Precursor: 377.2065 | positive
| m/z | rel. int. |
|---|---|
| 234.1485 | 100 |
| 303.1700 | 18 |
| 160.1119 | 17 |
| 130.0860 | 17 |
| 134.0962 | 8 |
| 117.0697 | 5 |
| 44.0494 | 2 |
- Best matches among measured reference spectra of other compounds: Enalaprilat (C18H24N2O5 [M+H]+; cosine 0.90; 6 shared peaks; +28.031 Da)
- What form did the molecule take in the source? [M+H]+
- Formula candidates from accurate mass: C10H26F2N8O5 (-0.5 ppm), C20H28N2O5 (-1.6 ppm), C15H28F4N2O4 (+1.9 ppm); 29 CHNOPSFCl formulas within 5 ppm
- Molecular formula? C20H28N2O5
- For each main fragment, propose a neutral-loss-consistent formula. 303.1700 C17H23N2O3+; 234.1485 C14H20NO2+; 160.1119 C11H14N+
- Single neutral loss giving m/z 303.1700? C3H6O2
- Which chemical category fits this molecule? Carboxylic acids and derivatives / Amino acids, peptides, and analogues
- Predicted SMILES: CCOC(=O)C(CCc1ccccc1)NC(C)C(=O)N1CCCC1C(=O)O
- Name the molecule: enalapril
- Which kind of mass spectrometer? Orbitrap ID-X
- Collision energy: NCE 30%
